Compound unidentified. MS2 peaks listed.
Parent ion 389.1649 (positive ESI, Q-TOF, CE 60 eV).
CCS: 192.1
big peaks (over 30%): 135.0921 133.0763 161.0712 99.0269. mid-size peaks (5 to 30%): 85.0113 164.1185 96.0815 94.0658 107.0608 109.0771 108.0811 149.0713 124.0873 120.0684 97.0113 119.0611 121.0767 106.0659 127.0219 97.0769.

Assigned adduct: [M+H]+. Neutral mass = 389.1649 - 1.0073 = 388.1576 Da.
Note: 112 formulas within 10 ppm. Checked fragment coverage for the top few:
C12H24N10OS2 +0.1 ppm, 100%
C14H19F3N8O2 -1.8 ppm, 100%
C19H24N4O3S +1.8 ppm, 100%
C19H24N4O3S and C12H24N10OS2 tie on the fragments. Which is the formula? C19H24N4O3S (+1.8 ppm, RDBE 10).
Fragment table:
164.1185 C9H14N3+, loss of C10H11NO3S
161.0712 C9H9N2O+, loss of C10H16N2O2S
135.0921 C8H11N2+, loss of C11H14N2O3S
133.0763 C8H9N2+, loss of C11H16N2O3S
99.0269 C5H7S+, loss of C14H18N4O3
96.0815 C6H10N+, loss of C13H15N3O3S
85.0113 C4H5S+, loss of C15H20N4O3
Explained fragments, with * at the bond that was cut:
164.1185 *C(c1cnn(C)c1C)N(*)C1CC1
99.0269 *C(*)c1ccsc1
85.0113 *c1ccsc1
Match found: C19H24N4O3S / Cc1c(C2C(C(=O)NC(CO)c3ccsc3)CC(=O)N2C2CC2)cnn1C
